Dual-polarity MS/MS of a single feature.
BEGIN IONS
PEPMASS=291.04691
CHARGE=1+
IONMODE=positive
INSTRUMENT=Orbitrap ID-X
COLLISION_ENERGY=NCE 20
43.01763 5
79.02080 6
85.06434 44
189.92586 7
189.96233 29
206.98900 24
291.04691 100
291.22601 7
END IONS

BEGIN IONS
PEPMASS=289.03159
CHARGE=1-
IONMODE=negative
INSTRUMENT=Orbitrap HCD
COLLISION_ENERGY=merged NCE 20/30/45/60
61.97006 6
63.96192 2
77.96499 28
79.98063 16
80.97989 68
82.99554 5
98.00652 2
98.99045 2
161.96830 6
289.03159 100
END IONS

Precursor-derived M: 290.0396 from 291.04691 as [M+H]+, 290.0389 from 289.03159 as [M-H]-.
MolecularFormula:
C10H14N2O4S2
Annotate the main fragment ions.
from the [M+H]+ precursor, 206.98900 C5H7N2O3S2+, 189.96233 C5H4NO3S2+, 85.06434 C5H9O+, 43.01763 C2H3O+
Connectivity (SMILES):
CC1(NC(=O)c2csc(S(N)(=O)=O)c2)CCOC1
